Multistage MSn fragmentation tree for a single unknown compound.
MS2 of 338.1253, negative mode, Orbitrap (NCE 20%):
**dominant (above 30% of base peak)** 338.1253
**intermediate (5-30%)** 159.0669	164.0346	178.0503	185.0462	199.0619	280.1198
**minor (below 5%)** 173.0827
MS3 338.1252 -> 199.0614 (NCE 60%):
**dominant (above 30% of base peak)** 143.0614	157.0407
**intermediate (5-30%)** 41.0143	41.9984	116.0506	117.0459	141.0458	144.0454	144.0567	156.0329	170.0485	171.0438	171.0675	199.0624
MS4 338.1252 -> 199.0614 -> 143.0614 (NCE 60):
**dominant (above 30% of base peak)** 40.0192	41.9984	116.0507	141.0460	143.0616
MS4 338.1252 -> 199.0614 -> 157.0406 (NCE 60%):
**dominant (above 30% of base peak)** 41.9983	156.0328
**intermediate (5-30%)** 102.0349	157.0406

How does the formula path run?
C17H16N5O3- -(C7H9NO2)-> C10H7N4O- -(CN2O)-> C9H7N2-
C17H16N5O3- -(C7H9NO2)-> C10H7N4O- -(CH2N2)-> C9H5N2O-
Adduct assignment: [M-H]-
Neutral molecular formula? C17H17N5O3
Predicted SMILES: COc1cn(CC(=O)Nc2cccc(-c3ncn[nH]3)c2)c(C)cc1=O
